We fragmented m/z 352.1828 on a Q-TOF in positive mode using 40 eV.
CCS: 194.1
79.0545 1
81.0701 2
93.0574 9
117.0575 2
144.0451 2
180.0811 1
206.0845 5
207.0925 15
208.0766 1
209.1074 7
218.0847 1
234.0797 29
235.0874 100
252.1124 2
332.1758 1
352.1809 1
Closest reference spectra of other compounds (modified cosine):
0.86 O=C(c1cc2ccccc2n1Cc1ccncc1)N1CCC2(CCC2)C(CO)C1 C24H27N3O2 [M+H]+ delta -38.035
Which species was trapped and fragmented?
[M+H]+
Neutral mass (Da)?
351.1747
Possible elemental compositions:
C12H25N5O7 (+0.4 ppm), C18H23F2N3O2 (-0.9 ppm), C21H22FN3O (+2.4 ppm), C16H28F2NO3P (-5.6 ppm); 41 CHNOPSFCl formulas within 10 ppm
State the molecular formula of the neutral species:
C21H22FN3O
Which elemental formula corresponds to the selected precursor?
C21H23FN3O+
Fragmentation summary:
235.0874 C15H11N2O+, 234.0797 C15H10N2O+, 209.1074 C14H13N2+, 93.0574 C6H7N+
Double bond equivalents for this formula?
12
Proposed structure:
C(c1ccncc1)n1c(C(=O)NCCC2(F)CCC2)cc2ccccc21
